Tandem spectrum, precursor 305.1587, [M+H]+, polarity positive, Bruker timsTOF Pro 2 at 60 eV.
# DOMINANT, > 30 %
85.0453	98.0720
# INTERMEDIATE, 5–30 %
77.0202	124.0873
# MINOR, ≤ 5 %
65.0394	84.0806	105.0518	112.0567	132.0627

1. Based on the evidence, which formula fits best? C13H19F3N4O
2. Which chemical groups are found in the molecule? amide; trifluoromethyl
3. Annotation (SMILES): c1(C)nc(C)nn1C1CN(C(=O)CC(C)(C)C(F)(F)F)C1
